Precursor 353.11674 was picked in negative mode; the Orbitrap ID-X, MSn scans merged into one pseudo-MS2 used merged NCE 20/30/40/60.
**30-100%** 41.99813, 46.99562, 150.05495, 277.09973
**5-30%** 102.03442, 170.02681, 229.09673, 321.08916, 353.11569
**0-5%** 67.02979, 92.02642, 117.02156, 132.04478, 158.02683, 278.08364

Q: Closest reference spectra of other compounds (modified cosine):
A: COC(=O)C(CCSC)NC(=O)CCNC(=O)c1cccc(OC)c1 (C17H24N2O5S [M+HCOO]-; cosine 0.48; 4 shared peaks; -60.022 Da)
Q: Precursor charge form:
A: [M-H]-
Q: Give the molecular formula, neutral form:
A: C16H22N2O5S
Q: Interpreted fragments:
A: 277.09973 C14H17N2O2S-, 150.05495 C8H8NO2-, 102.03442 C7H4N-, 46.99562 CH3S-, 41.99813 CNO-
Q: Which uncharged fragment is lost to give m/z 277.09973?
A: C2H4O3
Q: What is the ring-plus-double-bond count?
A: 7
Q: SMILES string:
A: COC(=O)C(CCSC)NC(=O)CNC(=O)c1ccc(OC)cc1
